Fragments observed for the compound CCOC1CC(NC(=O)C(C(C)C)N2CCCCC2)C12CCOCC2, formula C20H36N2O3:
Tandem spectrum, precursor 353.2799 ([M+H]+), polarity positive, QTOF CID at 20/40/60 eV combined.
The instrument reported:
tall [30-100%]: m/z 140.1439 [C9H18N+] 353.2806 [C20H37N2O3+]
medium [5-30%]: m/z 84.0807 [C5H10N+] 110.0967 [C7H12N+]
short [0-5%]: m/z 125.1202 [C8H15N+]
Collision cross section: 191.0
